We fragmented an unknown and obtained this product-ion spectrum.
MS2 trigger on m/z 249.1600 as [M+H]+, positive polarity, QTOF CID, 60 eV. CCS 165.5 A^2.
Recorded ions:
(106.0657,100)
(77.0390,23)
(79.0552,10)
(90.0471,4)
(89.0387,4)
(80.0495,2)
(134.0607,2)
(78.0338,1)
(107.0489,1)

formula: C14H20N2O2
smiles: CC1(C)CC(NCc2ccc(C(N)=O)cc2)CO1
